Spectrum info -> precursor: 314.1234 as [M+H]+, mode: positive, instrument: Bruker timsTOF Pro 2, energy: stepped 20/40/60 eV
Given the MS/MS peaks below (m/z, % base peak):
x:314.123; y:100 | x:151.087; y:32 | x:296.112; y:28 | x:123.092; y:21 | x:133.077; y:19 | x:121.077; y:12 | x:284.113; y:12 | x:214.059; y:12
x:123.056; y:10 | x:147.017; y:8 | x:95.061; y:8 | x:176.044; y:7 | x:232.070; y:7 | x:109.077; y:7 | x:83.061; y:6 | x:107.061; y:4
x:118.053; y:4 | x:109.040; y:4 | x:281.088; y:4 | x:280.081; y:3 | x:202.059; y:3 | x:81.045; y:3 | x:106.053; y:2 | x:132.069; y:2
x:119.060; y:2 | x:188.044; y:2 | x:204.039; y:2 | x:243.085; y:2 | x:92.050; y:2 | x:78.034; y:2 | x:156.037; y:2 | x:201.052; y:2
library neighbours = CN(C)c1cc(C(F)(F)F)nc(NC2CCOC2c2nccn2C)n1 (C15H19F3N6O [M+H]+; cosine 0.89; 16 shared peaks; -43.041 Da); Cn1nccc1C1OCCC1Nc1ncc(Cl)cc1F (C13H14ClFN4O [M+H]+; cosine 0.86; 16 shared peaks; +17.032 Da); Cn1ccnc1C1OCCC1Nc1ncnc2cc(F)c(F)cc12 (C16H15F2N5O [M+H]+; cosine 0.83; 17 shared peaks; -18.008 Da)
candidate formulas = C9H16N9O2P (-1.1 ppm), C13H14F3N5O (+3.4 ppm), C15H15N5O3 (-4.4 ppm), C12H24FNO3S2 (-6.5 ppm), C8H17F2N7O2S (+9.2 ppm); 37 CHNOPSFCl formulas within 10 ppm
formula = C13H14F3N5O
neutral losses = H2O (water) to 296.112; CH2O (formaldehyde) to 284.113
groups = imidazole, pyrimidine, trifluoromethyl
smiles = Cn1ccnc1C1OCCC1Nc1nccc(C(F)(F)F)n1
